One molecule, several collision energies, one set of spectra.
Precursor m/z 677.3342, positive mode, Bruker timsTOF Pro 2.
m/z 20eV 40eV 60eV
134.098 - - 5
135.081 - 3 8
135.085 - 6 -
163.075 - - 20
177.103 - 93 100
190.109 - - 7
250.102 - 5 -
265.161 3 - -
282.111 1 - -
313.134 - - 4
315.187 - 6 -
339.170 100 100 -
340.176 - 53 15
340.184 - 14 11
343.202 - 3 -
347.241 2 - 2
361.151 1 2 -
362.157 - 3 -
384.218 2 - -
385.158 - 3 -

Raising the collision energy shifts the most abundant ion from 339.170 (C20H23N2O3+) to 177.103 (C10H13N2O+).
{"adduct": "[2M+H]+", "formula": "C20H22N2O3", "smiles": "COc1ccc(CC(=O)N2CC(C)NC(=O)c3ccccc32)c(C)c1", "name": "1-[2-(4-methoxy-2-methylphenyl)acetyl]-3-methyl-2,3,4,5-tetrahydro-1H-1,4-benzodiazepin-5-one"}
